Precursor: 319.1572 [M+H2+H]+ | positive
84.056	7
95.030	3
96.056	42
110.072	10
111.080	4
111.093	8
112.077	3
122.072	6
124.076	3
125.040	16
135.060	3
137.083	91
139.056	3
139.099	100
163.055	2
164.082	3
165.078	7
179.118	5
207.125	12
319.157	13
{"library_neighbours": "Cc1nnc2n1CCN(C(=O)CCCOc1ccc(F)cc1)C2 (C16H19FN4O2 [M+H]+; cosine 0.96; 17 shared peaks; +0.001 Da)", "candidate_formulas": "C11H20F4N4S (-0.7 ppm), C17H21N2O2P (+0.7 ppm), C16H20N4OS (-4.8 ppm), C11H17F5N4O (+6.4 ppm), C13H23F3O3S (+7.2 ppm); 46 CHNOPSFCl formulas within 10 ppm", "formula": "C16H20N4OS", "precursor_ion": "C16H23N4OS+", "fragments": "139.099 C6H11N4+, 137.083 C6H9N4+, 96.056 C4H6N3+", "rdbe": "9", "smiles": "n12c(nnc1CCNC(=O)c1csc3c1CCCC3)CCC2", "instrument": "Bruker timsTOF Pro 2", "collision_energy": "40 eV"}
